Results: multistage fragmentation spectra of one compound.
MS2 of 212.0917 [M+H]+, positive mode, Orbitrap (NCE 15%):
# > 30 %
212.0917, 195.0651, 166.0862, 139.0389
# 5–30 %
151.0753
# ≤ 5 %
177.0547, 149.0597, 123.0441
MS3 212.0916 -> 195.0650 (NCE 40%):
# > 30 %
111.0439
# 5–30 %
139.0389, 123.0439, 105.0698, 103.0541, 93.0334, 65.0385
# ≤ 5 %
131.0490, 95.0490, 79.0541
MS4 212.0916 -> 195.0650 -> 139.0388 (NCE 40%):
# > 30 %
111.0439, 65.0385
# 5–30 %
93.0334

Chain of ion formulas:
C10H14NO4+ -(H3N)-> C10H11O4+ -(C3H4O)-> C7H7O3+
Q: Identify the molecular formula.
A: C10H13NO4
Q: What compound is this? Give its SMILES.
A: CC(N)(Cc1ccc(O)c(O)c1)C(=O)O
Q: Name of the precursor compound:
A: methyldopa
